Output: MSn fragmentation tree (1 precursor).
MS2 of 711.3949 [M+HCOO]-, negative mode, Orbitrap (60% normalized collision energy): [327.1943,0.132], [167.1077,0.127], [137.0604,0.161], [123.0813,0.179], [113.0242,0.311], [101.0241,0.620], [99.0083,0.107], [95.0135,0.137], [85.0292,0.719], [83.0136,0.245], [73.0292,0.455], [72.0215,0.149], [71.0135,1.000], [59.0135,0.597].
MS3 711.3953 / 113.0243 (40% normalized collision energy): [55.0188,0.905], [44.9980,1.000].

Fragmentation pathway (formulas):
C37H59O13-, minus C32H54O10 gives C5H5O3-
Formula	C36H58O11
Class	Lipids and lipid-like molecules > Steroids and steroid derivatives > Steroidal glycosides
Smiles	C1(OC2C(O)CC3C(=CCC4C3(C)C(=O)CC3(C)C(C(C)(O)C(O)CC=C(C)C)C(O)CC43C)C2(C)C)OC(CO)C(O)C(O)C1O
